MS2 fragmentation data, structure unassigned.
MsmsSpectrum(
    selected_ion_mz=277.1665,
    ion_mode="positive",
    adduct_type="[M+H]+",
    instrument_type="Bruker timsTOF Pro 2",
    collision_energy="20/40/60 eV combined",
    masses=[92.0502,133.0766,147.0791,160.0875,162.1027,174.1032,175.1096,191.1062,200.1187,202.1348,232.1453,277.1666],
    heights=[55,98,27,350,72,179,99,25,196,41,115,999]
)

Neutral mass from [M+H]+: 277.1665 - 1.0073 = 276.1592 Da.
Only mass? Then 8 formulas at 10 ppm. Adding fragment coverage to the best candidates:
C11H21FN4O3 -2.0 ppm, 12%
C14H20N4O2 +2.2 ppm, 92%
C9H21ClN8 +5.3 ppm, 2%
C9H20F4N4O +6.9 ppm, 16%
C13H24O6 +7.0 ppm, 0%
C14H20N4O2 explains the most fragment signal, so it is taken as the formula (+2.2 ppm, 7 rings plus double bonds).
Fragment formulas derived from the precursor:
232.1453 C13H18N3O+, loss of formamide (or NH3 + CO) (CH3NO)
200.1187 C12H14N3+, loss of C2H7NO2
174.1032 C10H12N3+, loss of C4H9NO2
160.0875 C9H10N3+, loss of C5H11NO2
133.0766 C8H9N2+, loss of C6H12N2O2
Substructure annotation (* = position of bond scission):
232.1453 *C1CC(OC)CN1c1cc(C)nc(C2CC2)n1
200.1187 *C1CC(*)N(c2cc(C)nc(C3CC3)n2)C1
160.0875 *CN(*)c1cc(C)nc(C2CC2)n1
133.0766 *c1cc(C)nc(C2CC2)n1
The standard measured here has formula C14H20N4O2 and structure C1(OC)CC(C(N)=O)N(c2cc(C)nc(C3CC3)n2)C1.
